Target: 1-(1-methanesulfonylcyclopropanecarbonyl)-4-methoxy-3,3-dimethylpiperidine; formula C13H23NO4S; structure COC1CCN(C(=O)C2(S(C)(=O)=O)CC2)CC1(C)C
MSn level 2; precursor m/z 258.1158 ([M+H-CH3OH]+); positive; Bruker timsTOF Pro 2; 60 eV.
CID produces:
strong (>30%): 78.9850 96.0812
medium (5-30%): 62.9900 67.0549 77.0384 80.0507 80.9805 81.0576 82.0655 91.0545 93.0710 94.0648
weak (<5%): 69.0339 70.9955 79.0549 80.0619 82.0405 85.0287 119.0166 147.0122
Ion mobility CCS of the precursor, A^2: 154.8
